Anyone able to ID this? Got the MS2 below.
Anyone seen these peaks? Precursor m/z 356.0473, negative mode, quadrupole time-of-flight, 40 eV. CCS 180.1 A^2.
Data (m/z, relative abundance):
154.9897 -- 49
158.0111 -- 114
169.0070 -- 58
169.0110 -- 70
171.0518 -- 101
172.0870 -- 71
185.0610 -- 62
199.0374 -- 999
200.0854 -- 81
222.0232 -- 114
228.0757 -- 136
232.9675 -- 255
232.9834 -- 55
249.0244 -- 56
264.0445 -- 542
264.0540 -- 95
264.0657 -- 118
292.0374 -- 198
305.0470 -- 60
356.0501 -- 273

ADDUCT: [M-H]-
FORMULA: C14H16ClN3O4S
SMILES: CCc1nn(C)cc1NS(=O)(=O)c1cc2c(cc1Cl)OCCO2
NAME: 7-chloro-N-(3-ethyl-1-methyl-1H-pyrazol-4-yl)-2,3-dihydro-1,4-benzodioxine-6-sulfonamide
